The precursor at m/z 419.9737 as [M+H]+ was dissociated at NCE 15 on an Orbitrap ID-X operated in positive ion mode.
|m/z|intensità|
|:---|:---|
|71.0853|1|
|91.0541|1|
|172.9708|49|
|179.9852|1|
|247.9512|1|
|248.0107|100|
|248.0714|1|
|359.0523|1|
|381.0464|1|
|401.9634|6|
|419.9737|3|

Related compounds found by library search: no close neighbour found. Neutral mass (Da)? 418.9672. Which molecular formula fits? C17H11BrClN3O3. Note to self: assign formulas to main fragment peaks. 401.9634 C17H10BrClN3O2+, 248.0107 C12H7ClNO3+, 172.9708 C5H6BrN2+. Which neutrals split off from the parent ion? H2O (water) to 401.9634. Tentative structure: O=C(Nc1ccc(Cl)cc1C(=O)Nc1ccc(Br)cn1)c1ccco1. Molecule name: N-(2-{[(5-bromo-2-pyridinyl)amino]carbonyl}-4-chlorophenyl)-2-furamide.
